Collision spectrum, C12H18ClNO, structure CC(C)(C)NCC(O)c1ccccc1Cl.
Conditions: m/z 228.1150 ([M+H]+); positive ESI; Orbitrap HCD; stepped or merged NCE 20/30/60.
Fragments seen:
ms2 = {57.0699: 15, 91.0542: 21, 117.0576: 4, 118.0653: 33, 119.0729: 48, 154.0418: 100, 172.0525: 17, 228.1152: 12}
